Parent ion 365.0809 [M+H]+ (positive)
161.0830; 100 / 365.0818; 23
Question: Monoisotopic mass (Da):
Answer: 364.0727
Question: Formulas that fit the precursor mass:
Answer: C13H17FN2O7S (-1.2 ppm), C19H13ClN4O2 (+2.5 ppm), C12H16N2O11 (-4.9 ppm), C8H19F2N6O2PS2 (+5.4 ppm), C13H17F5O4S (-8.6 ppm); 149 CHNOPSFCl formulas within 10 ppm
Question: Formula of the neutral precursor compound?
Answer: C19H13ClN4O2
Question: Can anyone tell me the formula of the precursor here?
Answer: C19H14ClN4O2+
Question: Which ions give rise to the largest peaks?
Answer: 161.0830 C8H9N4+
Question: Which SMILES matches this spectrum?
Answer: O=C(Nc1cccc(-c2nnc[nH]2)c1)c1cc(Cl)c2ccccc2c1O
Question: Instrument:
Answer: Bruker timsTOF Pro 2
Question: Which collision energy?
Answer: 20 eV
Question: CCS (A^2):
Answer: 196.9
